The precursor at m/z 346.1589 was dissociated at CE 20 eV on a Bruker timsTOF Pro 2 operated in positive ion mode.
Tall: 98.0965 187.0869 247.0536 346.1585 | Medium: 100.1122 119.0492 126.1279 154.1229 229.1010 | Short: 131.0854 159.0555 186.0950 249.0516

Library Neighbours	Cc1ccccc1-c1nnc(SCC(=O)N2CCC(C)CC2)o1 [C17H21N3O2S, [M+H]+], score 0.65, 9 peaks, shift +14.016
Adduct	[M+H]+
Formula	C18H23N3O2S
Rdbe	9
Groups	amide; thioether; benzene ring; piperidine
Smiles	O=C(C(C)Sc1nnc(-c2ccccc2C)o1)N1CCC(C)CC1
